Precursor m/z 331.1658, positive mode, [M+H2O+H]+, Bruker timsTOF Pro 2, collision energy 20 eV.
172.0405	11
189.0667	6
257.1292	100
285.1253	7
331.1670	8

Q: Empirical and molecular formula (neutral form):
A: C18H20N2O3
Q: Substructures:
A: amide; methoxy; benzene ring; pyridine; morpholine
Q: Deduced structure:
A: COc1ccc(-c2cncc(C(=O)N3CCOC(C)C3)c2)cc1
